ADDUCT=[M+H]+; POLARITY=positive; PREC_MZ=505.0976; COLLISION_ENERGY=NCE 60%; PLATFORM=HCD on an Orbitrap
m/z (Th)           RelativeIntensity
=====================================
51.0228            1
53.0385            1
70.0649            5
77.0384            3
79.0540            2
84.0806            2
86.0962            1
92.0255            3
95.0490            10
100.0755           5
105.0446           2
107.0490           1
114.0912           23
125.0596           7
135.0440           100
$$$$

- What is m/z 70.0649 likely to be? C4H8N+
- For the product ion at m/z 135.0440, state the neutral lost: C15H19IN2O
- State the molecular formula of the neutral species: C23H25IN2O3
- How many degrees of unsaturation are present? 12
- Suggested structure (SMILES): COc1ccc(C(=O)c2c(C)n(CCN3CCOCC3)c3cc(I)ccc23)cc1
